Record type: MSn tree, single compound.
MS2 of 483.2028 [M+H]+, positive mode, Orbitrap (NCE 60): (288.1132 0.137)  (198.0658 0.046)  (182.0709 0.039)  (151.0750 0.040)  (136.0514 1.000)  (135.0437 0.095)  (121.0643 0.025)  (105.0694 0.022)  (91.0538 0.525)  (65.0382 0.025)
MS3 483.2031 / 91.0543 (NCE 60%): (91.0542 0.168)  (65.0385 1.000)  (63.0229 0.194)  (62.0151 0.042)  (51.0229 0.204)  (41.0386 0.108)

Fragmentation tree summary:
C28H27N4O4+, minus C21H20N4O4 gives C7H7+
Provide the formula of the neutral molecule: C28H26N4O4. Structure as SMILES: C(=O)(Cn1c2ccccc2c2ncn(Cc3ccccc3)c(=O)c21)NCc1cccc(OC)c1OC.
